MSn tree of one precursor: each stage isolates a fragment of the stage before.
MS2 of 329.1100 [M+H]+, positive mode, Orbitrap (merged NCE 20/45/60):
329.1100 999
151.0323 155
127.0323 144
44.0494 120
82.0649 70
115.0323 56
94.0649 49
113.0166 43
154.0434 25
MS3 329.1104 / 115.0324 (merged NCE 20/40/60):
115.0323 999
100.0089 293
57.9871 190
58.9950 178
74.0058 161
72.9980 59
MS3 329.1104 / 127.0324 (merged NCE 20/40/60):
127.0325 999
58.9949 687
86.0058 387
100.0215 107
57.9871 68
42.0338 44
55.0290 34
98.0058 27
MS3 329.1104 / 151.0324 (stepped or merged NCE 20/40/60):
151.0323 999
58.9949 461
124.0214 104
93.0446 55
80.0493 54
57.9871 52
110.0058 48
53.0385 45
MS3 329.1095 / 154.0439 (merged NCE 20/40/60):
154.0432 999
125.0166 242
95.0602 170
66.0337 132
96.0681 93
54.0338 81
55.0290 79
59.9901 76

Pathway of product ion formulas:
C13H21N4O2S2+, minus C9H14N2O2S gives C4H7N2S+
C13H21N4O2S2+, minus C8H14N2O2S gives C5H7N2S+
C13H21N4O2S2+, minus C6H14N2O2S gives C7H7N2S+
C13H21N4O2S2+, minus C7H13NO2S gives C6H8N3S+
1. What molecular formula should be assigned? C13H20N4O2S2
2. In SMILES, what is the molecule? O=S(=O)(N1CCCC1)N1CC2CN(c3nccs3)CC2C1
